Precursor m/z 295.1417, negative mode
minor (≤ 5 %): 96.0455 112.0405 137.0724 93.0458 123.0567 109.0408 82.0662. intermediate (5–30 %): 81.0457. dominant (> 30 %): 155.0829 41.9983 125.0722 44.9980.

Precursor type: [M+HCOO]-. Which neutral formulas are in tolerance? C12H18N4O2 (+2.1 ppm), C9H19FN4O3 (-2.5 ppm), C12H26OS2 (+4.0 ppm), C10H23N2O3P (-4.5 ppm). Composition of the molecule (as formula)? C12H18N4O2. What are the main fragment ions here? 155.0829 C7H11N2O2-; 125.0722 C6H9N2O-; 112.0405 C5H6NO2-; 96.0455 C5H6NO-; 81.0457 C4H5N2-; 41.9983 CNO-. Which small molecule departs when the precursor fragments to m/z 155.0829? C6H8N2O2. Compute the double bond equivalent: 6. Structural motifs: amide, secondary amine, pyrrolidine, imidazole. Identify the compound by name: rac-(3aR,6aR)-N-[(5-methyl-1H-imidazol-4-yl)methyl]-hexahydro-1H-furo[3,4-c]pyrrole-3a-carboxamide. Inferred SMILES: Cc1[nH]cnc1CNC(=O)C12CNCC1COC2. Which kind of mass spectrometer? Orbitrap ID-X. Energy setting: 60% (normalized).
